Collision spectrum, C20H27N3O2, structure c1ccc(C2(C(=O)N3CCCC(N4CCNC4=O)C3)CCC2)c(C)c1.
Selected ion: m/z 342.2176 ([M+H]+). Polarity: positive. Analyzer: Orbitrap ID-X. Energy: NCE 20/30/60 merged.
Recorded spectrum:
mass | Abundance
---: | ---:
84.0804 | 21.5
91.0539 | 5.8
105.0695 | 12.1
115.0539 | 9.1
117.0695 | 80.7
130.0773 | 7.1
143.0852 | 2.5
145.1011 | 100.0
152.1181 | 4.7
170.1288 | 42.3
342.2171 | 38.9
